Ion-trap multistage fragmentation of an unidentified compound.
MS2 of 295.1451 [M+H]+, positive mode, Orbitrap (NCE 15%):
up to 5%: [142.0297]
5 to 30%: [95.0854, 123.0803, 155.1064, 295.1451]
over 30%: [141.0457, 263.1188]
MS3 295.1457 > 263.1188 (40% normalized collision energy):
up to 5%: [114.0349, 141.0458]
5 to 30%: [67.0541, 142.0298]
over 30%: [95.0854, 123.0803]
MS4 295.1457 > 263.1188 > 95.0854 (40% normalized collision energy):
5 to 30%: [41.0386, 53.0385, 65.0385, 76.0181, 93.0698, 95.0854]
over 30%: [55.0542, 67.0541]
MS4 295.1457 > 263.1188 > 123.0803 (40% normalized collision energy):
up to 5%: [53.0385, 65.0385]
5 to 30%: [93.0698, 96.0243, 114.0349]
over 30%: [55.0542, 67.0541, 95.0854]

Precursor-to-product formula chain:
C15H20FN2O3+ -(CH4O)-> C14H16FN2O2+ -(C7H5FN2O2)-> C7H11+
C15H20FN2O3+ -(CH4O)-> C14H16FN2O2+ -(C6H5FN2O)-> C8H11O+
- Chemical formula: C15H19FN2O3
- Report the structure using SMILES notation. COC(=O)C1CCCCC1(C)NC(=O)c1ccc(F)cn1
